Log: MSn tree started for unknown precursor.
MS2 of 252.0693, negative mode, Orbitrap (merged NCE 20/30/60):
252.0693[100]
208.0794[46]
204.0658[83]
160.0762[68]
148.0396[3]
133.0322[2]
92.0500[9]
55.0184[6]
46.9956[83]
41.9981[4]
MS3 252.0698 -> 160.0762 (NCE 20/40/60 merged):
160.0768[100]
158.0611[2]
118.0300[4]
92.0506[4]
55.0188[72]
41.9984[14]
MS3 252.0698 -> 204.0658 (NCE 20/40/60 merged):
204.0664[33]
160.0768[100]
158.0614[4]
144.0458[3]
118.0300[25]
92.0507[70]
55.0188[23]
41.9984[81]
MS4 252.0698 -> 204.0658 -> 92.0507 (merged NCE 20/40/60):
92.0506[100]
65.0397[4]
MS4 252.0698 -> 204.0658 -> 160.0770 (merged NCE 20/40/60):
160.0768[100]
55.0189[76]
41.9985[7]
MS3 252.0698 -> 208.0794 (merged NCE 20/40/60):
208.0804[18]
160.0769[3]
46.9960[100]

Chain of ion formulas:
C12H14NO3S- -(C2H4O2S)-> C10H10NO-
C12H14NO3S- -(CH4S)-> C11H10NO3- -(C5H4O3)-> C6H6N-
C12H14NO3S- -(CH4S)-> C11H10NO3- -(CO2)-> C10H10NO-
C12H14NO3S- -(CO2)-> C11H14NOS-
{"adduct": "[M-H]-", "formula": "C12H15NO3S", "smiles": "CSCC(C)C(=O)Nc1ccc(C(=O)O)cc1"}
